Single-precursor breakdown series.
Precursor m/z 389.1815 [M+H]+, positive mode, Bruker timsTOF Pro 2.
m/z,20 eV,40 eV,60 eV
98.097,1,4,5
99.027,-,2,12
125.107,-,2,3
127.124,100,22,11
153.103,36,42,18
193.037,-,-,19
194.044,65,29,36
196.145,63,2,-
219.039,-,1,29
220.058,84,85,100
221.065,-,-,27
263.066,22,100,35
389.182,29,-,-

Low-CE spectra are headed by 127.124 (C7H15N2+); high-CE spectra are headed by 220.058 (C12H11FNS+).
Fragments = 263.066 C13H12FN2OS+; 220.058 C12H11FNS+; 219.039 C11H8FN2S+; 196.145 C10H18N3O+; 194.044 C10H9FNS+; 153.103 C8H13N2O+; 127.124 C7H15N2+
Formula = C20H25FN4OS
Smiles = Cc1nc(-c2ccc(F)cc2)sc1C(C)NC(=O)N1CCN(C2CC2)CC1
